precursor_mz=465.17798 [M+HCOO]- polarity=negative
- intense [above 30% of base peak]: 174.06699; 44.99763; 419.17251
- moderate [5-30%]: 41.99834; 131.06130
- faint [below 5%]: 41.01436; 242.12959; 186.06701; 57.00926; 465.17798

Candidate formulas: C23H24N4O4 (+0.1 ppm), C22H32Cl2F2O (-0.1 ppm), C15H29Cl2F3N6 (+3.6 ppm), C14H32N2O10S (+4.8 ppm), C15H28F4N4O3S (-4.9 ppm); 76 CHNOPSFCl formulas within 5 ppm. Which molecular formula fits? C23H24N4O4. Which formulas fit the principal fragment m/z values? 419.17251 C23H23N4O4-; 242.12959 C14H16N3O-; 174.06699 C9H8N3O-; 131.06130 C8H7N2-; 44.99763 CHO2-; 41.99834 CNO-; 41.01436 CHN2-. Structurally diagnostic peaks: 41.99834 = cyanate. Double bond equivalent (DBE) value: 14. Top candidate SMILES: Cc1ccccc1-c1noc(N2CCC(C(=O)NCc3ccc4c(c3)OCO4)CC2)n1. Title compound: N-[(2H-1,3-BENZODIOXOL-5-YL)METHYL]-1-[3-(2-METHYLPHENYL)-1,2,4-OXADIAZOL-5-YL]PIPERIDINE-4-CARBOXAMIDE. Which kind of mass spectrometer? Orbitrap ID-X, MSn scans merged into one pseudo-MS2. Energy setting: stepped or merged NCE 15/20/40/60.
